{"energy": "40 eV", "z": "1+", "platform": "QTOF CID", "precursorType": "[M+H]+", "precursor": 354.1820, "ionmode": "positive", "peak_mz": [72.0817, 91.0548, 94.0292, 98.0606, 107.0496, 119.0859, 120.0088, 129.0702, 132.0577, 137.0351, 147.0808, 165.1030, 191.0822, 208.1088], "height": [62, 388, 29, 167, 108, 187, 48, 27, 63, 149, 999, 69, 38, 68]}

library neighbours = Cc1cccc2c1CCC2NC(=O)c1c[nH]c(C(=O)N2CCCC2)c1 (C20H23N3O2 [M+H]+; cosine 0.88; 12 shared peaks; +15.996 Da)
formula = C20H23N3O3
diagnostic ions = 91.0548 = benzyl/tropylium
rdbe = 11
smiles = O=C(NC1CCCOc2ccccc21)c1c[nH]c(C(=O)N2CCCC2)c1
name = 5-(pyrrolidine-1-carbonyl)-N-(2,3,4,5-tetrahydro-1-benzoxepin-5-yl)-1H-pyrrole-3-carboxamide
